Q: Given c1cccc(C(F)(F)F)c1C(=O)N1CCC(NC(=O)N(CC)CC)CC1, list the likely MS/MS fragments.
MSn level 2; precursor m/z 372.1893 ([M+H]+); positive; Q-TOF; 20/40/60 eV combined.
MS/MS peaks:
m/z (Th)	Relative intensity	Ion
72.044	31	C3H6NO+
74.096	26	C4H12N+
100.076	100	C5H10NO+
145.026	17	C7H4F3+
173.021	24	C8H4F3O+
279.095	5	C14H13F2N2O2+
299.100	17	C14H14F3N2O2+
372.189	21	C18H25F3N3O2+
